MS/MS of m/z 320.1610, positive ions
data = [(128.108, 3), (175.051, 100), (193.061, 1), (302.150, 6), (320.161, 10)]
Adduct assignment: [M+H]+. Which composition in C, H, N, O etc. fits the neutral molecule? C16H21N3O4. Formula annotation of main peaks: 302.150 C16H20N3O3+; 175.051 C9H7N2O2+; 128.108 C7H14NO+. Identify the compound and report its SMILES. COc1cccn2ncc(C(=O)NCCC3(O)CCCOC3)c12. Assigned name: N-[2-(3-hydroxyoxan-3-yl)ethyl]-4-methoxypyrazolo[1,5-a]pyridine-3-carboxamide. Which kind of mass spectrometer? Bruker timsTOF Pro 2. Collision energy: 20 eV. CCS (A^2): 175.8.
